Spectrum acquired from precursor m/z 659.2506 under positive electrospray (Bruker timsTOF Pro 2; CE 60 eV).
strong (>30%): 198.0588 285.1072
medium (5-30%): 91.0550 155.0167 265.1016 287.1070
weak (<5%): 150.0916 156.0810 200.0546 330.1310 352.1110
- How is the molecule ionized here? [2M+H]+
- Determine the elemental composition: C14H20FN3O3S
- Groups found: amide, tertiary amine, sulfonamide, benzene ring, pyrrolidine
- Top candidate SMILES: CN(C)S(=O)(=O)c1cccc(CN2CC(F)CC2C(N)=O)c1
